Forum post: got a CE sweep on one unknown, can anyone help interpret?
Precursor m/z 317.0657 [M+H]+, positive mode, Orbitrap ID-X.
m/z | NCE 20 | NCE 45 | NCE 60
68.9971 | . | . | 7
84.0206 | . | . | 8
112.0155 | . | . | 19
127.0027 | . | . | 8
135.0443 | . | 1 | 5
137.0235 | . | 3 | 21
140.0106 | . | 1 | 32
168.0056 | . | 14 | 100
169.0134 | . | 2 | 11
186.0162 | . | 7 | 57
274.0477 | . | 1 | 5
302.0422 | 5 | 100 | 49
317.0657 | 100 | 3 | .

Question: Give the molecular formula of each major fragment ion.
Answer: 302.0422 C15H10O7+
Question: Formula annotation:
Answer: C16H12O7
Question: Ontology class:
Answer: Flavonoids / O-methylated flavonoids
Question: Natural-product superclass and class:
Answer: Shikimates and Phenylpropanoids > Flavonoids
Question: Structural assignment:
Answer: COc1c(O)cc2oc(-c3ccc(O)c(O)c3)cc(=O)c2c1O
Question: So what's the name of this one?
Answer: 6-Methoxyluteolin
Question: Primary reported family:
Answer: Asteraceae
